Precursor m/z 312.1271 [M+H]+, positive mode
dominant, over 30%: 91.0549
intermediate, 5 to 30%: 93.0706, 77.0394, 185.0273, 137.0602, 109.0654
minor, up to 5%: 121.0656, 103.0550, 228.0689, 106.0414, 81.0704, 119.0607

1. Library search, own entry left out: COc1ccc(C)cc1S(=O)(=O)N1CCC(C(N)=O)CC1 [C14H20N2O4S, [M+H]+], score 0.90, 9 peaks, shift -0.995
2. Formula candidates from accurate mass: C15H21NO4S (+2.2 ppm), C11H21NO9 (-5.8 ppm), C16H22FNS2 (+6.6 ppm), C10H19F2N5O2S (-9.4 ppm); 34 CHNOPSFCl formulas within 10 ppm
3. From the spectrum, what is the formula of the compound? C15H21NO4S
4. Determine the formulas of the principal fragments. 93.0706 C7H9+; 91.0549 C7H7+; 77.0394 C6H5+
5. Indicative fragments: 77.0394 = phenyl
6. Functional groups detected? methoxy, sulfonamide, benzene ring, morpholine
7. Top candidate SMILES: c1(C)ccc(OC)c(S(=O)(=O)N2CCOCC2C2CC2)c1
8. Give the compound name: 3-cyclopropyl-4-(2-methoxy-5-methylbenzenesulfonyl)morpholine
9. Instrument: Bruker timsTOF Pro 2
10. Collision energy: 40 eV
11. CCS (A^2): 164.8
